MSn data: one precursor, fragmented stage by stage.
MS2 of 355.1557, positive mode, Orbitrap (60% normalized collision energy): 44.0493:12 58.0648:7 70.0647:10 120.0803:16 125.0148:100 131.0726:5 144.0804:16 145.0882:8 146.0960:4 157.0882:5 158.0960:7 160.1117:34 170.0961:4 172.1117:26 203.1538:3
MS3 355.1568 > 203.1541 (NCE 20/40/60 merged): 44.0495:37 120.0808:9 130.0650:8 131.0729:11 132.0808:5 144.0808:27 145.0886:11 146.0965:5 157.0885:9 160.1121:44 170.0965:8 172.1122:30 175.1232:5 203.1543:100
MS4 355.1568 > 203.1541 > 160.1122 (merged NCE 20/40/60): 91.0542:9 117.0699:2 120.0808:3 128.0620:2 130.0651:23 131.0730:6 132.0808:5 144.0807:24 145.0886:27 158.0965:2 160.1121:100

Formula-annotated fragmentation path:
C21H24ClN2O+ -(C8H5ClO)-> C13H19N2+ -(C2H5N)-> C11H14N+
ADDUCT: [M+H]+
FORMULA: C21H23ClN2O
SMILES: Cc1ccc2c(c1)C1CN(C)CCC1N2C(=O)Cc1ccc(Cl)cc1
